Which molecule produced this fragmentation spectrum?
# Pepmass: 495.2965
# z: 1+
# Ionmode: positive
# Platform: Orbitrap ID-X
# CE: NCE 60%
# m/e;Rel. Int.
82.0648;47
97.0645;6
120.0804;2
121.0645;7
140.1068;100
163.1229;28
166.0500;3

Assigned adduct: [M+H]+. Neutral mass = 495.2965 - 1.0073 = 494.2892 Da.
Within 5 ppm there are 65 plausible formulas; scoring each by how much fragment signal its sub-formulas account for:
C28H38N4O4 -0.2 ppm, 100%
C18H36F2N10O4 +0.6 ppm, 100%
C21H38N10O2S -1.6 ppm, 100%
C23H39ClN8O2 +1.6 ppm, 100%
C22H39N8O3P +1.9 ppm, 100%
Candidate C28H38N4O4 preferred (-0.2 ppm, RDBE 12); candidates such as C18H36F2N10O4 achieve the same coverage only with more heteroatom kinds.
Identify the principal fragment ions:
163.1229 C10H15N2+, loss of C18H24N2O4
140.1068 C8H14NO+, loss of C20H25N3O3
121.0645 C8H9O+, loss of C20H30N4O3
97.0645 C6H9O+, loss of C22H30N4O3
82.0648 C5H8N+, loss of C23H31N3O4
Product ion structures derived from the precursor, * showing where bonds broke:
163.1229 *N1CCN(c2ccccc2)CC1
82.0648 *C1CCN(*)CC1
Record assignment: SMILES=CCOC(=O)c1c(C)[nH]c(C(=O)N2CCC(C(C)C(=O)N3CCN(c4ccccc4)CC3)CC2)c1C; formula=C28H38N4O4
